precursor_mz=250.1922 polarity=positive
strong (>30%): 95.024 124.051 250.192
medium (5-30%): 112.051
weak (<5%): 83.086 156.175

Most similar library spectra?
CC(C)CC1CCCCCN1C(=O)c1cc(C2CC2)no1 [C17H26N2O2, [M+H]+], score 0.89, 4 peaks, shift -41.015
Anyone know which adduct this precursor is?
[M+H]+
neutral_monoisotopic_mass:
249.1841
What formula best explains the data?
C14H23N3O
Structure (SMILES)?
CC1CCC(C(C)C)N(C(=O)c2cc[nH]n2)CC1
Which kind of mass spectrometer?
Bruker timsTOF Pro 2
Which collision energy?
20/40/60 eV combined
CCS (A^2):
156.0
